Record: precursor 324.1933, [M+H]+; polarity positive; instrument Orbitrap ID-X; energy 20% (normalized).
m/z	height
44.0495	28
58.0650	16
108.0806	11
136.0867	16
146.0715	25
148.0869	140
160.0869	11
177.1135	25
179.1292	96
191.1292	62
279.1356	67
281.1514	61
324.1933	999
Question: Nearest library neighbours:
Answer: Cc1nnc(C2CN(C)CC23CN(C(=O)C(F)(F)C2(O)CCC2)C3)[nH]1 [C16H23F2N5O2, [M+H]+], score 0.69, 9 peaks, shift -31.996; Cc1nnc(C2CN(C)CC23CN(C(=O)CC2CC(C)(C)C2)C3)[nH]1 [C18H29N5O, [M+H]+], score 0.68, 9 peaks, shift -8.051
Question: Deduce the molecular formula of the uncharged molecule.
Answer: C17H21N7
Question: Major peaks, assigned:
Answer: 281.1514 C15H17N6+, 279.1356 C15H15N6+, 191.1292 C10H15N4+, 179.1292 C9H15N4+, 148.0869 C8H10N3+
Question: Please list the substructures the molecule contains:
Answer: tertiary amine; nitrile; pyridine; pyrrolidine
Question: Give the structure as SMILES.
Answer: Cc1nc(C2CN(C)CC23CN(c2ccc(C#N)c(C)n2)C3)n[nH]1
